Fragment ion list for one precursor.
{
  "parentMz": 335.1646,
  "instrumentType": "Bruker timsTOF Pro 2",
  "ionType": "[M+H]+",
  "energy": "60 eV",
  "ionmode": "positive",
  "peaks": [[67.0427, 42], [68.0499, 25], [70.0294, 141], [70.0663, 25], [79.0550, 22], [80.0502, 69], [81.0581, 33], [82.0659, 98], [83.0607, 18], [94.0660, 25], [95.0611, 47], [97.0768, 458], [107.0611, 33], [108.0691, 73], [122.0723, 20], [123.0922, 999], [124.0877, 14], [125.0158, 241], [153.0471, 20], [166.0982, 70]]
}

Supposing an [M+H]+ ion, M works out to 335.1646 - 1.0073 = 334.1573 Da.
10 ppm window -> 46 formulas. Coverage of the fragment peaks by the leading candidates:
C15H22N6OS -0.8 ppm, 100%
C12H20F2N6O3 +2.5 ppm, 100%
C17H23ClN4O +3.8 ppm, 100%
Fragment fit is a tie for C17H23ClN4O and C15H22N6OS. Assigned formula C17H23ClN4O (+3.8 ppm, RDBE 8).
How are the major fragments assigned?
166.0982 C8H12N3O+, loss of C9H12ClN
125.0158 C7H6Cl+, loss of C10H18N4O; chlorobenzyl
123.0922 C7H11N2+, loss of C10H13ClN2O
108.0691 C6H8N2+, loss of C11H16ClN2O
97.0768 C5H9N2+, loss of C12H15ClN2O
80.0502 C5H6N+, loss of C12H18ClN3O
70.0294 C3H4NO+, loss of C14H20ClN3
Matched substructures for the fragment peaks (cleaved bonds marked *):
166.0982 *C(=O)NC(C)c1cn(C)nc1C
123.0922 *C(C)c1cn(C)nc1C
97.0768 *c1cn(C)nc1C
70.0294 *C(=O)NC(*)C
Annotated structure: 1-[2-(3-chlorophenyl)propan-2-yl]-3-[1-(1,3-dimethyl-1H-pyrazol-4-yl)ethyl]urea (C17H23ClN4O), Cc1nn(C)cc1C(C)NC(=O)NC(C)(C)c1cccc(Cl)c1
Stereochemical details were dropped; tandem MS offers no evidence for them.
